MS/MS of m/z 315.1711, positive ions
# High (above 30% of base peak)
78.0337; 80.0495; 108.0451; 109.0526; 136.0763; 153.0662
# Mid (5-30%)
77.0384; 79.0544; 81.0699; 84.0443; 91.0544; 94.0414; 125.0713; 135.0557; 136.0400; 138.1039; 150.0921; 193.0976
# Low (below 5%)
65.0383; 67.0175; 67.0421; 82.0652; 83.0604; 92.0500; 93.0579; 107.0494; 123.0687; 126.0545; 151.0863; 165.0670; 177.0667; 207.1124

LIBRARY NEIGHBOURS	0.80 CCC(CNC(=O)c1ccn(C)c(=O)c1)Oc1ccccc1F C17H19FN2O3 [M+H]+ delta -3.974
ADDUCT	[M+H]+
NEUTRAL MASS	314.1630
FORMULA	C18H22N2O3
SMILES	CCC(CNC(=O)c1ccn(C)c(=O)c1)Oc1cccc(C)c1
INSTRUMENT	Bruker timsTOF Pro 2
COLLISION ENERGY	60 eV
CCS	172.1
